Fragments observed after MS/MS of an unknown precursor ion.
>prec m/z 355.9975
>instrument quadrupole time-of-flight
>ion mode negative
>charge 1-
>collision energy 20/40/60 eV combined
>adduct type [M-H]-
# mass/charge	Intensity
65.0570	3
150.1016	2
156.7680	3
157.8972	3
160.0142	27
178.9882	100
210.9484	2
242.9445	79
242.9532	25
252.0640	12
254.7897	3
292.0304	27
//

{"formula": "C12H11ClF3NO4S", "smiles": "O=C(O)C1CCCN1S(=O)(=O)c1cc(C(F)(F)F)ccc1Cl", "name": "(2S)-1-[2-chloro-5-(trifluoromethyl)benzenesulfonyl]pyrrolidine-2-carboxylic acid"}
